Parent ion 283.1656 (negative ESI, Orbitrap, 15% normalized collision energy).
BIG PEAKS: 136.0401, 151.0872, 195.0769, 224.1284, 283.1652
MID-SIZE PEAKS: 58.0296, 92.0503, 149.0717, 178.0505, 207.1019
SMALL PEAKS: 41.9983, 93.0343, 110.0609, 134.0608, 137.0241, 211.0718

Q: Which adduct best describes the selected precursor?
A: [M-H]-
Q: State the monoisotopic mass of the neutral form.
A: 284.1736
Q: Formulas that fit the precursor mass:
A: C15H25FN2S (+2.2 ppm), C14H24N2O4 (-2.6 ppm), C14H27ClF2O (+3.6 ppm), C13H27F2O2P (+4.2 ppm); 7 CHNOPSFCl formulas within 5 ppm
Q: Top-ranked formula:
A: C14H24N2O4
Q: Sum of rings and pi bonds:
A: 4
Q: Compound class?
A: Amino acids, peptides, and analogues
Q: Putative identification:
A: Oseltamivir acid
Q: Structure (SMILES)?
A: C(C)C(CC)OC1C=C(C(=O)O)CC(N)C1NC(C)=O
